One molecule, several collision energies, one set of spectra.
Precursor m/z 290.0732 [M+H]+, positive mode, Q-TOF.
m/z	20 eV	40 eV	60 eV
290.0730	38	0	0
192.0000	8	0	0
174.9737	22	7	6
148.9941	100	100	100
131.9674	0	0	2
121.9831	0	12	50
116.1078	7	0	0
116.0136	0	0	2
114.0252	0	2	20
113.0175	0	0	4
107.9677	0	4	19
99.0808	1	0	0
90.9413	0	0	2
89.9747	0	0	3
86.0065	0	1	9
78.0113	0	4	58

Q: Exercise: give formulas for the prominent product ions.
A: 174.9737 C5H4ClN2OS+; 148.9941 C4H6ClN2S+; 114.0252 C4H6N2S+
Q: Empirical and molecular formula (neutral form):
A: C11H16ClN3O2S
Q: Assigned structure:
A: Cc1nsc(NC(=O)NC2(C)CCOCC2)c1Cl
